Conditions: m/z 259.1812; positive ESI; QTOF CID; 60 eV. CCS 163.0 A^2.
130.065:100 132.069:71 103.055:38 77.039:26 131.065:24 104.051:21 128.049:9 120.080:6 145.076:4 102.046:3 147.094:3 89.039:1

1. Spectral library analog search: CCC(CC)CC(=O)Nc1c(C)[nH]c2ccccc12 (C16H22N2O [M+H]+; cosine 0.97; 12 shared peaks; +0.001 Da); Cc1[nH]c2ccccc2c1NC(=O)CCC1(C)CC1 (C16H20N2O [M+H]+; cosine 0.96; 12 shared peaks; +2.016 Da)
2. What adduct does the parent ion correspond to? [M+H]+
3. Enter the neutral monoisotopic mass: 258.1732
4. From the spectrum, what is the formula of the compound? C16H22N2O
5. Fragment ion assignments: 145.076 C9H9N2+; 132.069 C8H8N2+; 130.065 C9H8N+; 128.049 C9H6N+; 77.039 C6H5+
6. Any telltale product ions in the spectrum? 77.039 = phenyl
7. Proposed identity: 2,3,3-trimethyl-N-(2-methyl-1H-indol-3-yl)butanamide
8. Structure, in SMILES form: C(=O)(Nc1c(C)[nH]c2ccccc12)C(C)C(C)(C)C
